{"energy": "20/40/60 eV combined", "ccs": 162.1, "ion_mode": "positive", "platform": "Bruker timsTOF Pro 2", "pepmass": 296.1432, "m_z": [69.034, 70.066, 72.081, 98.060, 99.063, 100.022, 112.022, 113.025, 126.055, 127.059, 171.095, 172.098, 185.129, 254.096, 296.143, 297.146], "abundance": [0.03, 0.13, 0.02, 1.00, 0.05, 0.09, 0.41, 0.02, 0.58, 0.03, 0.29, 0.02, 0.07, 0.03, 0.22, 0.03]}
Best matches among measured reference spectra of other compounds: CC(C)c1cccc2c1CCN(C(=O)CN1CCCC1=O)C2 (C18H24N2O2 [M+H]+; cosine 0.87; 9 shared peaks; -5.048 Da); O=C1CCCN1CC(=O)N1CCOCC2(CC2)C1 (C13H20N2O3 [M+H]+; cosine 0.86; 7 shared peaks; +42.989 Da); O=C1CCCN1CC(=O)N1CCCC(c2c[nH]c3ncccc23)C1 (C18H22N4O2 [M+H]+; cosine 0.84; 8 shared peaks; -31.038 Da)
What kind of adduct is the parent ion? [M+H]+
Formulas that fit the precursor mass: C14H21N3O2S (+1.6 ppm), C9H22ClN7S (+4.5 ppm), C11H20ClF2N5 (-5.4 ppm); 24 CHNOPSFCl formulas within 10 ppm
Which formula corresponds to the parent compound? C14H21N3O2S
What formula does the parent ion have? C14H22N3O2S+
Diagnostic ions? 70.066 = pyrrolinium (proline/pyrrolidine immonium)
Connectivity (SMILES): CC(C)N(CCc1nccs1)C(=O)CN1CCCC1=O
